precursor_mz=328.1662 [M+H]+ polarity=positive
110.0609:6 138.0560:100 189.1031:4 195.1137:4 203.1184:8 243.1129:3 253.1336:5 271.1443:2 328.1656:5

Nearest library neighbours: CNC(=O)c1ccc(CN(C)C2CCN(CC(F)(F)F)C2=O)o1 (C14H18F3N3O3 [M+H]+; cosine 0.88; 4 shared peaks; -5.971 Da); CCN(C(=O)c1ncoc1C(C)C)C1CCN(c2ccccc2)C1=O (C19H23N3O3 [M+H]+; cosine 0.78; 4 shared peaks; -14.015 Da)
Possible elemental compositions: C13H24F3N3OS (-0.9 ppm), C15H22FN3O4 (-1.6 ppm), C18H21N3O3 (+1.9 ppm); 36 CHNOPSFCl formulas within 10 ppm
What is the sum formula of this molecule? C18H21N3O3
Calc. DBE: 10
What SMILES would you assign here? CNC(=O)c1ccc(CN(C)C2CCN(c3ccccc3)C2=O)o1
Instrument: Bruker timsTOF Pro 2
Energy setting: 20 eV
CCS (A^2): 175.7
